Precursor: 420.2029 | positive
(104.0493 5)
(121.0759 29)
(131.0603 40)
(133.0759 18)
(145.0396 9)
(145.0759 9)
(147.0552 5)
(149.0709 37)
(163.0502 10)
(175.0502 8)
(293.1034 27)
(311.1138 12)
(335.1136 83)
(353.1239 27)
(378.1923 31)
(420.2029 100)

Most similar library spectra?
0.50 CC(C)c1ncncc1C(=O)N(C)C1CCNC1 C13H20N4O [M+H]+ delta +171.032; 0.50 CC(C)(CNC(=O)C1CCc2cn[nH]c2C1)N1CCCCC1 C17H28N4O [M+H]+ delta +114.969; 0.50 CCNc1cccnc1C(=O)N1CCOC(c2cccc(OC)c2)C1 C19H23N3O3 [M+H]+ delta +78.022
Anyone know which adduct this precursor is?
[M+H]+
Determine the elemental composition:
C23H25N5O3
Which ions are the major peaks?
378.1923 C21H24N5O2+; 335.1136 C18H15N4O3+; 149.0709 C8H9N2O+; 131.0603 C8H7N2+; 121.0759 C7H9N2+
Resolved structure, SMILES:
C1CCCCN1C(=O)c1nn(CC(=O)Nc2ccc(NC(C)=O)cc2)c2ccccc12
Identity:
N-(4-ACETAMIDOPHENYL)-2-[3-(PIPERIDINE-1-CARBONYL)-1H-INDAZOL-1-YL]ACETAMIDE
Which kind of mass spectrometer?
Orbitrap ID-X, MSn scans merged into one pseudo-MS2
CE:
merged NCE 20/30/40/60
